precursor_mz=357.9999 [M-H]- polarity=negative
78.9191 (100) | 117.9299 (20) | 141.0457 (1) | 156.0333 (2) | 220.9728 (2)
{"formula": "C16H11BrFN3O", "fragments": "78.9191 Br-", "smiles": "O=C(Nc1ccccc1F)c1[nH]nc(-c2ccccc2)c1Br", "instrument": "Bruker timsTOF Pro 2", "collision_energy": "60 eV", "ccs": "172.5"}
